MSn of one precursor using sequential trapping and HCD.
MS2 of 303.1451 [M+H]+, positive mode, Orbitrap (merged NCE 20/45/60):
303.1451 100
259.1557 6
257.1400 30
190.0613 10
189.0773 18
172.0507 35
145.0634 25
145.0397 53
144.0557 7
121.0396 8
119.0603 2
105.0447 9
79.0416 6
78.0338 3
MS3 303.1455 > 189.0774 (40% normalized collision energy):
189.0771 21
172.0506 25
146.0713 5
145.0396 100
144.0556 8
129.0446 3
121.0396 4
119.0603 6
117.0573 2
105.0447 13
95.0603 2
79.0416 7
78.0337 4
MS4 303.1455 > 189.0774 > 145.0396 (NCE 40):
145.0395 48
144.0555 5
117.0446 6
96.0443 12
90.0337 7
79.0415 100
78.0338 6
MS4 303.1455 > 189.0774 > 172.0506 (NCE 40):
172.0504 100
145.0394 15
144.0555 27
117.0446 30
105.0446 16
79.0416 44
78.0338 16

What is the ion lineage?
C15H19N4O3+ -(C6H10O2)-> C9H9N4O+ -(CH4N2)-> C8H5N2O+
C15H19N4O3+ -(C6H10O2)-> C9H9N4O+ -(H3N)-> C9H6N3O+
Formula	C15H18N4O3
Smiles	CCC(C)C(NC(=O)c1cnn(-c2cccnc2)c1)C(=O)O
Name	(2S,3S)-3-methyl-2-{[1-(pyridin-3-yl)-1H-pyrazol-4-yl]formamido}pentanoic acid
